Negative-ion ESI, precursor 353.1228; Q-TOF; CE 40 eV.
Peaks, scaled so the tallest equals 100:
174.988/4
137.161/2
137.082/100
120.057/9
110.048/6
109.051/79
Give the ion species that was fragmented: [M-H]-. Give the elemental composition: C16H17F3N4O2. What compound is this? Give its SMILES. O=C(Cc1cccc(OCC(F)(F)F)c1)NC1(c2nnc[nH]2)CCC1.
